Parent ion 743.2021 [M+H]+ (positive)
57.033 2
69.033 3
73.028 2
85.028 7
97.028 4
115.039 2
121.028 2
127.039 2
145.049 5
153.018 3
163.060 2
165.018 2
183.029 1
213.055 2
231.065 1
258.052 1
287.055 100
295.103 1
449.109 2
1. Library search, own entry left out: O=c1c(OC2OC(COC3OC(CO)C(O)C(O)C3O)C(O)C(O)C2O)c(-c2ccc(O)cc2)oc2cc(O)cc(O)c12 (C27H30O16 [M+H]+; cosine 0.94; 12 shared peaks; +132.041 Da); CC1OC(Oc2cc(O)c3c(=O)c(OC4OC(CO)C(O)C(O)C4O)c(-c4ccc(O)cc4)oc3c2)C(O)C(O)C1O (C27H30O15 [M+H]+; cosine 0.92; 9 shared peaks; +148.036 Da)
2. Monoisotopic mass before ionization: 742.1956
3. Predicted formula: C32H38O20
4. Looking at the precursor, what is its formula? C32H39O20+
5. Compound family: Phenylpropanoids and polyketides > Flavonoids > Flavonoid glycosides
6. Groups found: phenol; alcohol; glycoside; benzene ring
7. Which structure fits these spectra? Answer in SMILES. O=c1c(OC2OC(CO)C(O)C(OC3OC(CO)C(O)C(O)C3OC3OCC(O)C(O)C3O)C2O)c(-c2ccc(O)cc2)oc2cc(O)cc(O)c12
8. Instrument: Orbitrap ID-X
9. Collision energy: merged NCE 15/20/60
